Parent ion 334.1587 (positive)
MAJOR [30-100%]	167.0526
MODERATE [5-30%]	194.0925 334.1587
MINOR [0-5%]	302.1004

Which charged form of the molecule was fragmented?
[M+H]+
Candidate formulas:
C9H25ClFN7OS (+0.1 ppm), C17H20F5N (-0.5 ppm), C8H25FN7O2PS (+0.6 ppm), C17H23N3O2S (+1.0 ppm), C14H21F6NO (-3.9 ppm); 24 CHNOPSFCl formulas within 5 ppm
Composition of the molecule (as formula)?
C17H23N3O2S
Assign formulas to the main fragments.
194.0925 C9H12N3O2+, 167.0526 C9H11OS+
Candidate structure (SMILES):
CCCc1cc(C(=O)N2CCCC(c3nc(C)no3)C2)sc1C
Which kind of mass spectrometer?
Orbitrap ID-X
Collision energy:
NCE 20%
